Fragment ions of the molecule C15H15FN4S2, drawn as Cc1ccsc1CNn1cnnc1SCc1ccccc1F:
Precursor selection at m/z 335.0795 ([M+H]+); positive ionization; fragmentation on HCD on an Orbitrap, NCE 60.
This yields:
- 44.9792|6
- 65.0383|11
- 82.0648|11
- 85.0103|49
- 92.0491|8
- 93.0570|5
- 97.0103|6
- 98.0181|4
- 99.0259|10
- 109.0445|100
- 110.0597|21
- 126.0369|55
